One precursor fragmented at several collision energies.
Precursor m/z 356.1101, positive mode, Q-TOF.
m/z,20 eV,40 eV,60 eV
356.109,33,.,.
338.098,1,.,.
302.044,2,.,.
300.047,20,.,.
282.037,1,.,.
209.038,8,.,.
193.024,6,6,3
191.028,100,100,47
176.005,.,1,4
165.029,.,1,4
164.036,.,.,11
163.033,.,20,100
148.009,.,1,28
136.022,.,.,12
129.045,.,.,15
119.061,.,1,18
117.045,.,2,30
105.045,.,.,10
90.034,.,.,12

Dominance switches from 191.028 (C9H7N2OS+) to 163.033 (C8H7N2S+) across the collision energy range.
Question: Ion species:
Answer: [M+H]+
Question: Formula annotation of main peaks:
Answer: 300.047 C11H14N3O3S2+, 191.028 C9H7N2OS+, 163.033 C8H7N2S+, 148.009 C7H4N2S+, 129.045 C8H5N2+, 119.061 C7H7N2+, 117.045 C7H5N2+
Question: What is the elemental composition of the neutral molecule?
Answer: C15H21N3O3S2
Question: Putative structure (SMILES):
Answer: CSc1nc(C(=O)NCCS(=O)(=O)C(C)(C)C)c2ccccn12
